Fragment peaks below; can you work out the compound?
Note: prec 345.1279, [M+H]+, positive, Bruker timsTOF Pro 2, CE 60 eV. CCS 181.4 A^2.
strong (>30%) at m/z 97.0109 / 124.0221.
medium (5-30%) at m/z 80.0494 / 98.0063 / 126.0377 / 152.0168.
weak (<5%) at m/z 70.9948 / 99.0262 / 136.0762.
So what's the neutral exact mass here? 344.1195. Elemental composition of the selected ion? C18H21N2O3S+. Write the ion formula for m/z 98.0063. C4H4NS+. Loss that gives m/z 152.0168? C11H15NO2. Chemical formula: C18H20N2O3S. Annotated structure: O=C(Nc1ccc(OCC2CCOC2)cc1)c1scnc1C1CC1.
